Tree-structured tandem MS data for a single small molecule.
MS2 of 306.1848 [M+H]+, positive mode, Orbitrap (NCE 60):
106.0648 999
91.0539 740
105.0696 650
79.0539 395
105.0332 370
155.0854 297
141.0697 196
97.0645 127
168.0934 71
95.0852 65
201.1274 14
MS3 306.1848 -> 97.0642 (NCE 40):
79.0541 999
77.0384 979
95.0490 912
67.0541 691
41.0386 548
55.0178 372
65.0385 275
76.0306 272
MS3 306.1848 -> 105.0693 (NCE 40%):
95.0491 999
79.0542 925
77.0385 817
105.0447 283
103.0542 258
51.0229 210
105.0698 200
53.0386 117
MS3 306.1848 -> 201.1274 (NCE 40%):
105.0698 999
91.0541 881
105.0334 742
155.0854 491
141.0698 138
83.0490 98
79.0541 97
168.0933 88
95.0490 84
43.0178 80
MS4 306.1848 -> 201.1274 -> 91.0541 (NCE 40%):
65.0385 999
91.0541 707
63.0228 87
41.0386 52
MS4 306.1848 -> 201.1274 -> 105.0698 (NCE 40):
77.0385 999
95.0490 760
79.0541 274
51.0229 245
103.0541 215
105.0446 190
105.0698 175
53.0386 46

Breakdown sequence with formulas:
C21H24NO+ -(C15H15N)-> C6H9O+
C21H24NO+ -(C13H15NO)-> C8H9+
C21H24NO+ -(C7H7N)-> C14H17O+ -(C7H10O)-> C7H7+
C21H24NO+ -(C7H7N)-> C14H17O+ -(C6H8O)-> C8H9+
FORMULA	C21H23NO
SMILES	CC12CCCC(=O)C1C(c1ccccc1)NC2c1ccccc1
